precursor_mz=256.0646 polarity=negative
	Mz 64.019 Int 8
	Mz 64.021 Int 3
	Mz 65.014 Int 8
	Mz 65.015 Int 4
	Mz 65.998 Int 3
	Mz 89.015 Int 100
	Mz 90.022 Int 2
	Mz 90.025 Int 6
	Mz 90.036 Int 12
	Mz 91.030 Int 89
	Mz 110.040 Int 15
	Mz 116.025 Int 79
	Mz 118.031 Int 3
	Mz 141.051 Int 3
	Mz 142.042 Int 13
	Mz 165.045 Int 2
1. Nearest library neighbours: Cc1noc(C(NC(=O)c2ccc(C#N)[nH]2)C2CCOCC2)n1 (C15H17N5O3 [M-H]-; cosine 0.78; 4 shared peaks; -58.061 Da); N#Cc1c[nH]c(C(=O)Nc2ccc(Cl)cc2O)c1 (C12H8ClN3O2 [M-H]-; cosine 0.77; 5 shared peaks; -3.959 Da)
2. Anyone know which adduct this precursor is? [M-H]-
3. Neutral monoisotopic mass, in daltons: 257.0713
4. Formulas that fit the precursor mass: C9H17F2NOS2 (-0.3 ppm), C6H16ClN5O2S (+2.2 ppm), C12H8FN5O (+2.3 ppm), C13H17Cl2N (-7.5 ppm); 23 CHNOPSFCl formulas within 10 ppm
5. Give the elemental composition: C12H8FN5O
6. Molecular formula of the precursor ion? C12H7FN5O-
7. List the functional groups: amide; benzene ring; pyridine; aryl fluoride
8. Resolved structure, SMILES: O=C(Nc1ccccc1F)c1ccc2nnnn2c1
9. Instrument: Bruker timsTOF Pro 2
10. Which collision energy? 60 eV
11. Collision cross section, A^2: 152.0
